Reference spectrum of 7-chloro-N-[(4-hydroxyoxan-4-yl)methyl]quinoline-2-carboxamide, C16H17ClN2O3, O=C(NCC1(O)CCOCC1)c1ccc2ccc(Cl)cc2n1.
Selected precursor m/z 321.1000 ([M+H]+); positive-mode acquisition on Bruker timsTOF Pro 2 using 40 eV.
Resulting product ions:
high [>30%]: 162.0109 [C9H5ClN+]. mid [5-30%]: 97.0653 [C6H9O+], 180.0217. low [<5%]: 79.0549 [C6H7+], 189.0221 [C10H6ClN2+], 190.0060 [C10H5ClNO+], 255.0691 [C15H12ClN2+].
